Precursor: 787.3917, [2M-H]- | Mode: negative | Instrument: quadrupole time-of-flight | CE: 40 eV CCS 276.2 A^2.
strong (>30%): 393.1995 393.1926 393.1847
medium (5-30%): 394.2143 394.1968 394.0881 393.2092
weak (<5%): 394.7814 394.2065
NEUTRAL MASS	394.2005
FORMULA	C22H26N4O3
PRECURSOR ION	C44H51N8O6-
FRAGMENTS	393.1926 C22H25N4O3-
